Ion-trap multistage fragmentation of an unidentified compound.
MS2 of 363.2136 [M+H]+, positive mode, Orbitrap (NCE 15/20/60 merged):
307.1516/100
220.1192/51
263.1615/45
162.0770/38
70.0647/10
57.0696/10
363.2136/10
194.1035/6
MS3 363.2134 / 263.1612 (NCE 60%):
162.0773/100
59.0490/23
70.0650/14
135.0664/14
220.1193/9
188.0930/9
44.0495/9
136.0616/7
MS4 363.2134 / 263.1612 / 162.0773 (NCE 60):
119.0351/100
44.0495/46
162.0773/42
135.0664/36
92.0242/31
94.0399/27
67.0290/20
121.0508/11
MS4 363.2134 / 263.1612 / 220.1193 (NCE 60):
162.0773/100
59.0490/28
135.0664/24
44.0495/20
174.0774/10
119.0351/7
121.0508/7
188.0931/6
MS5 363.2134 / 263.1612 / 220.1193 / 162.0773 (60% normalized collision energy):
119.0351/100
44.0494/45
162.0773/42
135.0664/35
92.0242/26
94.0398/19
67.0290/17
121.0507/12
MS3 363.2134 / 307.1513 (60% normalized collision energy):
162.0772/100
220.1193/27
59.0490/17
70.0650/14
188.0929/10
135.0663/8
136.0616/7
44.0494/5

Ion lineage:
C17H27N6O3+, minus C5H8O2 gives C12H19N6O+, minus C5H11NO gives C7H8N5+
C17H27N6O3+, minus C5H8O2 gives C12H19N6O+, minus C2H5N gives C10H14N5O+, minus C3H6O gives C7H8N5+
C17H27N6O3+, minus C4H8 gives C13H19N6O3+
Suggest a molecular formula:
C17H26N6O3
Structure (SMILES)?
COCCn1cnc2c(N3CCN(C(=O)OC(C)(C)C)CC3)ncnc21
